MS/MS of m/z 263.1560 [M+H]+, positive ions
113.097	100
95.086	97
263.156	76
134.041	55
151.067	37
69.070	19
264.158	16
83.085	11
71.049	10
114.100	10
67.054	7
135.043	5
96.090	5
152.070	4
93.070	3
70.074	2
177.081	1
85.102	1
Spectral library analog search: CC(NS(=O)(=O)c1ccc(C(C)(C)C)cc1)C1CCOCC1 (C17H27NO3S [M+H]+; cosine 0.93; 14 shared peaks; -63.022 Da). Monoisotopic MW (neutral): 262.1481. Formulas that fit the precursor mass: C15H19FN2O (+2.2 ppm), C15H22N2S (-6.3 ppm), C18H18N2 (+6.6 ppm), C10H22N4O2S (+9.1 ppm); 10 CHNOPSFCl formulas within 10 ppm. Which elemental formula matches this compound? C15H19FN2O. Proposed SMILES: CC(NCc1ccc(F)c(C#N)c1)C1CCOCC1. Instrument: Bruker timsTOF Pro 2. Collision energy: 20 eV. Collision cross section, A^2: 164.2.
